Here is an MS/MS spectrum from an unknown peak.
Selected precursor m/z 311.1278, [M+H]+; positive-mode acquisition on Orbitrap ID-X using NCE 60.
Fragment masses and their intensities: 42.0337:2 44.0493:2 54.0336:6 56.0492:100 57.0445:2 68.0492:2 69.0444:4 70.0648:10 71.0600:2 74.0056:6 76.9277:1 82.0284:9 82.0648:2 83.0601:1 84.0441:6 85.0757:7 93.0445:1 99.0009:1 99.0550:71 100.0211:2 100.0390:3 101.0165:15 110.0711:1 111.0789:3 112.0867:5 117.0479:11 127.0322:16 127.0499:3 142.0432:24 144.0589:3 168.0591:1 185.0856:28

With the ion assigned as [M+H]+, the free molecule has mass 311.1278 - 1.0073 = 310.1205.
Mass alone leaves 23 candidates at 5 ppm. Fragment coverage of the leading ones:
C11H20ClFN4O3 -0.9 ppm, 74%
C9H16F2N6O4 +1.3 ppm, 85%
C11H22N2O6S +2.1 ppm, 80%
C12H18N6O2S -2.2 ppm, 92%
C12H24ClN2O3P -2.5 ppm, 74%
Chosen: C12H18N6O2S. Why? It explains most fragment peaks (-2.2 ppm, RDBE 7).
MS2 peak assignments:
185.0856 C7H13N4S+, loss of C5H6N2O2
142.0432 C5H8N3S+, loss of C7H11N3O2
127.0322 C5H7N2S+, loss of C7H12N4O2
101.0165 C3H5N2S+, loss of C9H14N4O2
99.0550 C4H7N2O+, loss of C8H12N4OS
85.0757 C4H9N2+, loss of C8H10N4O2S
82.0284 C4H4NO+, loss of C8H15N5OS
70.0648 C4H8N+, loss of C8H11N5O2S
56.0492 C3H6N+, loss of C9H13N5O2S
Fragment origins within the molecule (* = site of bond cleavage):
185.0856 *N1CCN(c2nc(C)ns2)CC1
101.0165 *c1nc(C)ns1
99.0550 *C1(NC(N)=O)CC1
85.0757 *N1CCN(*)CC1
Correct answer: Cc1nsc(N2CCN(C(=O)C3(NC(N)=O)CC3)CC2)n1 with formula C12H18N6O2S
